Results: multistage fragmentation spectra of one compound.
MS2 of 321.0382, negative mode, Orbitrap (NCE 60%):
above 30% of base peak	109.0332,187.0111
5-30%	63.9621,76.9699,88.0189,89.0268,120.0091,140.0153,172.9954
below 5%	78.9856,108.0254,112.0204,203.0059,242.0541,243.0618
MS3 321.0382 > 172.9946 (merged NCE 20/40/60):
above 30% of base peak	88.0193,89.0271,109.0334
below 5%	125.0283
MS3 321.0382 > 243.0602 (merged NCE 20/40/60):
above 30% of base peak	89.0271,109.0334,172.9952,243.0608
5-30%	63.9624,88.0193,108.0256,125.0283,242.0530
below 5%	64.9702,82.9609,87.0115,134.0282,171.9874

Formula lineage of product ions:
C11H14FN2O4S2- -(CH2O2S)-> C10H12FN2O2S-
ADDUCT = [M-H]-
FORMULA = C11H15FN2O4S2
SMILES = CS(=O)(=O)Nc1ccc(S(=O)(=O)N2CCCC2)c(F)c1
